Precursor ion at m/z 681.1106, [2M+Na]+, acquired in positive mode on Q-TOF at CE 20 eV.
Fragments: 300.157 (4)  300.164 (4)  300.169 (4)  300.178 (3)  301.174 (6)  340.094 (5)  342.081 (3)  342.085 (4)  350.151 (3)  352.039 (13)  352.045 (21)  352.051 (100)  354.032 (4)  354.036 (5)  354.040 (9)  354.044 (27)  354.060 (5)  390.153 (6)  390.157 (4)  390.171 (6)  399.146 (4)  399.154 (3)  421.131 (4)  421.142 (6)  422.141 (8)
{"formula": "C13H16ClN3O3S"}
